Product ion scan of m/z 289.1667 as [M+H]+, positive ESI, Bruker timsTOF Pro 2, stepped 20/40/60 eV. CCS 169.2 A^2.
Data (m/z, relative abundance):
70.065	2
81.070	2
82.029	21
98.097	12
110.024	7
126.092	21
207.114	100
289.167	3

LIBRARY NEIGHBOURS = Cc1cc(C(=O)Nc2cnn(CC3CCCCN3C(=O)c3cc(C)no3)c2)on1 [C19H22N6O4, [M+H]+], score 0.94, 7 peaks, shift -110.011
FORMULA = C15H20N4O2
PRECURSOR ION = C15H21N4O2+
FRAGMENTS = 207.114 C11H15N2O2+, 126.092 C7H12NO+, 82.029 C4H4NO+
SMILES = Cc1cnn(CC2CCCCN2C(=O)c2cc(C)no2)c1
NAME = 1-(3-methyl-1,2-oxazole-5-carbonyl)-2-[(4-methyl-1H-pyrazol-1-yl)methyl]piperidine
